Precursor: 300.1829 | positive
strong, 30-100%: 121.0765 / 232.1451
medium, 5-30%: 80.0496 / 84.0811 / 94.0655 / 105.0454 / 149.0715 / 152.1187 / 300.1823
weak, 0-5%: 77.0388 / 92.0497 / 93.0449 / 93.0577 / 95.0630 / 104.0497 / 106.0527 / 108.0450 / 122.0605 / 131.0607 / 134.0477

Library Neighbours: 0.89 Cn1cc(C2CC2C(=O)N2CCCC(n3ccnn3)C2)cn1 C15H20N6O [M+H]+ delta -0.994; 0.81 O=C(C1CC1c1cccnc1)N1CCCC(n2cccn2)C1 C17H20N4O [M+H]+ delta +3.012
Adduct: [M+H]+
Formula: C16H21N5O
Fragments: 232.1451 C13H18N3O+; 149.0715 C8H9N2O+; 121.0765 C7H9N2+
Smiles: Cn1cc(C2CC2C(=O)N2CCCC2Cn2cccn2)cn1
Instrument: Bruker timsTOF Pro 2
Collision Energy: stepped 20/40/60 eV
Ccs: 176.9
